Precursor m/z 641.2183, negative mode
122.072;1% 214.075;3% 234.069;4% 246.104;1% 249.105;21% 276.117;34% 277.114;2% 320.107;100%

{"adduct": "[2M-H]-", "neutral_mass": "321.1125", "formula": "C15H16FN3O4", "smiles": "COc1ccc(C(=O)Nc2cnn(C(C)(C)C(=O)O)c2)cc1F", "instrument": "Bruker timsTOF Pro 2", "collision_energy": "40 eV", "ccs": "244.6"}
